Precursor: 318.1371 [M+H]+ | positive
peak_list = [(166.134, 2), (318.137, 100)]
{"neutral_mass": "317.1295", "candidate_formulas": "C9H22Cl2FN7 (+0.1 ppm), C17H20ClN3O (+1.1 ppm), C11H21F2NO7 (+3.8 ppm); 21 CHNOPSFCl formulas within 5 ppm", "formula": "C17H20ClN3O", "groups": "amide; benzene ring; piperidine; imidazole; aryl chloride", "smiles": "Cn1cncc1C1CCCN(C(=O)Cc2ccccc2Cl)C1", "instrument": "Orbitrap ID-X", "collision_energy": "20% (normalized)"}
